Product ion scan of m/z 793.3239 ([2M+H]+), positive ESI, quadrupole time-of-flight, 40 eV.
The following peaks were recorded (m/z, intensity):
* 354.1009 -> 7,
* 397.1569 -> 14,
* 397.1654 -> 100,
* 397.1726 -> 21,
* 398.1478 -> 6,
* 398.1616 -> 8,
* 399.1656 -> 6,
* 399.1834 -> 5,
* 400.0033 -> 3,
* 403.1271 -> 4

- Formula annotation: C24H20N4O2
- Any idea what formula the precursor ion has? C48H41N8O4+
